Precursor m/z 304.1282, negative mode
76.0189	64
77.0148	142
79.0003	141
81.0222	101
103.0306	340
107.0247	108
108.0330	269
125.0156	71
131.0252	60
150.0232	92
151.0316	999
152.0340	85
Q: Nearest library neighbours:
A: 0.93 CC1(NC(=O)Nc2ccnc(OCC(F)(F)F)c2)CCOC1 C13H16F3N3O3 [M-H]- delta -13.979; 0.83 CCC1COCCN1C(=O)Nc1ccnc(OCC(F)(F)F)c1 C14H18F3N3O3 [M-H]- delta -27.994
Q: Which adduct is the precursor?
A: [M-H]-
Q: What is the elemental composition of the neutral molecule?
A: C13H18F3N3O2
Q: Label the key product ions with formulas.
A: 151.0316 C7H4FN2O-; 150.0232 C7H3FN2O-; 108.0330 C5H4N2O-; 107.0247 C5H3N2O-; 103.0306 C6H3N2-; 81.0222 C4H3NO-; 79.0003 C2HF2O-; 77.0148 C4HN2-
Q: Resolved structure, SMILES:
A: c1cc(NC(=O)NC(CC)CC)cc(OCC(F)(F)F)n1
Q: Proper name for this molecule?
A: 3-(pentan-3-yl)-1-[2-(2,2,2-trifluoroethoxy)pyridin-4-yl]urea
Q: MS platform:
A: Bruker timsTOF Pro 2
Q: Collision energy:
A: 60 eV
Q: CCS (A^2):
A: 173.9
